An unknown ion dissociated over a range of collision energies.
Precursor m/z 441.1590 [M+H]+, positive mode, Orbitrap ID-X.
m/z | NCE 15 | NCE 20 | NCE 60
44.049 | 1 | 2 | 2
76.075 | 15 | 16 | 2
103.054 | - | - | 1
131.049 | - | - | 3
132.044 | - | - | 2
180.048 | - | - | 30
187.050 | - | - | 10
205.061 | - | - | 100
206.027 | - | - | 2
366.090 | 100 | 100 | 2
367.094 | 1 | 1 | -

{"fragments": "366.090 C19H16N3O3S+; 187.050 C10H7N2O2+; 180.048 C9H10NOS+; 76.075 C3H10NO+", "formula": "C22H24N4O4S", "smiles": "COCCNC(=O)c1c(NC(=O)c2cc(-c3ccccc3O)n[nH]2)sc2c1CCCC2"}
